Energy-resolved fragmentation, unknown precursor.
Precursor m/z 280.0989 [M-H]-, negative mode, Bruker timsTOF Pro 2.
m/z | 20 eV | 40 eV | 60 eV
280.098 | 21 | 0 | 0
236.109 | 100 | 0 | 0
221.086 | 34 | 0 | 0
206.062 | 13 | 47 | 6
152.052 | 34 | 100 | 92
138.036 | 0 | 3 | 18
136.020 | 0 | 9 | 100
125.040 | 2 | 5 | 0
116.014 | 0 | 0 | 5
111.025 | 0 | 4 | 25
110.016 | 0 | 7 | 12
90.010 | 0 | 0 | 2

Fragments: 236.109 C13H15FNO2-, 221.086 C12H12FNO2-, 206.062 C11H9FNO2-, 152.052 C8H7FNO-
Formula: C14H16FNO4
Smiles: COc1ccc(C(C)NC(=O)C2(C(=O)O)CC2)cc1F
